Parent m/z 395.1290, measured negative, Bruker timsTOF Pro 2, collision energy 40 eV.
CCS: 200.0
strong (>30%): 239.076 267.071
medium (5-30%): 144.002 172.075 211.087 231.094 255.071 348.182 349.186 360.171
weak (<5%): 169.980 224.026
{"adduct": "[M-H]-", "formula": "C18H22ClFN4O3", "groups": "amide, methoxy, tertiary amine, benzene ring, piperidine, aryl fluoride, aryl chloride", "name": "N-(3-chloro-4-fluorophenyl)-1-{[3-(1-methoxyethyl)-1,2,4-oxadiazol-5-yl]methyl}piperidine-4-carboxamide", "smiles": "COC(C)c1noc(CN2CCC(C(=O)Nc3ccc(F)c(Cl)c3)CC2)n1"}
